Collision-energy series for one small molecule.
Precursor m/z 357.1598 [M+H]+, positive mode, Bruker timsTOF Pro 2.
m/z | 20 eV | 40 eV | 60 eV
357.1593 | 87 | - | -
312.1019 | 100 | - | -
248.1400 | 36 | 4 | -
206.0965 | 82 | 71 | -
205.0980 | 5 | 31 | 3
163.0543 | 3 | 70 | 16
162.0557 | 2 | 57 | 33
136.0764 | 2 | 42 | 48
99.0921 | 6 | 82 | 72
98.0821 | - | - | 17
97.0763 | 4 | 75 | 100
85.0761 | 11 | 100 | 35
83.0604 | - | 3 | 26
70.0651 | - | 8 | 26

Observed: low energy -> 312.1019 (C13H18N3O4S+) base peak; high energy -> 97.0763 (C5H9N2+) base peak.
- Main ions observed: 312.1019 C13H18N3O4S+; 248.1400 C13H18N3O2+; 205.0980 C11H13N2O2+; 162.0557 C9H8NO2+; 136.0764 C8H10NO+; 99.0921 C5H11N2+; 97.0763 C5H9N2+; 85.0761 C4H9N2+
- Give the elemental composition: C15H24N4O4S
- Give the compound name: 2-[4-(dimethylsulfamoyl)piperazin-1-yl]-N-(4-methoxyphenyl)acetamide
- Compound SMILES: COc1ccc(NC(=O)CN2CCN(S(=O)(=O)N(C)C)CC2)cc1
